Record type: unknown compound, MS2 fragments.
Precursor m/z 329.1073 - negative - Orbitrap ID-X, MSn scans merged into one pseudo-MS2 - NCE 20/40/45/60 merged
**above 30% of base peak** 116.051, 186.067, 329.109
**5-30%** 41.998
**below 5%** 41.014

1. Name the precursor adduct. [M-H]-
2. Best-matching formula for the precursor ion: C16H17N4O2S-
3. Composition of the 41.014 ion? CHN2-
4. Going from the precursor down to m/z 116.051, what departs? C8H11N3O2S
5. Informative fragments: 41.998 = cyanate
6. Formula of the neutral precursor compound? C16H18N4O2S
7. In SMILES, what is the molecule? O=C(Nc1nnc(C2CCOCC2)s1)N1Cc2ccccc2C1
